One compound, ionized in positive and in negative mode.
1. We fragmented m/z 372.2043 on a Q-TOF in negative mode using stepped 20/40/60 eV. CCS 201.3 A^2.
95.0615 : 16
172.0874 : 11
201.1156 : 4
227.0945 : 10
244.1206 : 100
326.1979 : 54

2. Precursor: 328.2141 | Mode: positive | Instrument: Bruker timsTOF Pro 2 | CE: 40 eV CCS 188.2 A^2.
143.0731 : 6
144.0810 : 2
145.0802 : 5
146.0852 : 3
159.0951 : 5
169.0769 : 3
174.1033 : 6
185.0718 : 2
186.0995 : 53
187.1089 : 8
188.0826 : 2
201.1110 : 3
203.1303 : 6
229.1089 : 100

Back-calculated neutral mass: 327.2061 from 372.2043 as [M+HCOO]-; 327.2068 from 328.2141 as [M+H]+.
Candidate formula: C18H25N5O
List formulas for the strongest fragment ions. from the [M+HCOO]- precursor, 326.1979 C18H24N5O-, 244.1206 C12H14N5O-, 227.0945 C12H11N4O-, 172.0874 C10H10N3-, 95.0615 C5H7N2-
Give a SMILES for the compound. C=CCC(CC)NC(=O)NCc1ccc(-n2nc(C)cc2C)nc1
Identify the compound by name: 1-{[6-(3,5-dimethyl-1H-pyrazol-1-yl)pyridin-3-yl]methyl}-3-(hex-5-en-3-yl)urea
